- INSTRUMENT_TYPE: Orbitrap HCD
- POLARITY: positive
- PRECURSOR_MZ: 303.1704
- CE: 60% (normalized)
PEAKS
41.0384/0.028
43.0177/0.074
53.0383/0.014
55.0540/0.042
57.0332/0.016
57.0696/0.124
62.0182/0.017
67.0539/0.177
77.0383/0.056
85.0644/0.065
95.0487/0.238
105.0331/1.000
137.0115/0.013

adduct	[M+H]+
neutral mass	302.1630
formula	C17H22N2O3
fragments	105.0331 C7H5O+; 95.0487 C6H7O+; 67.0539 C5H7+
diagnostic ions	105.0331 = benzoyl; 77.0383 = phenyl; 57.0696 = butyl cation
rdbe	8
groups	amide, benzene ring, piperazine
smiles	O=C(c1ccccc1)N1CCN(C(=O)C2CCOCC2)CC1
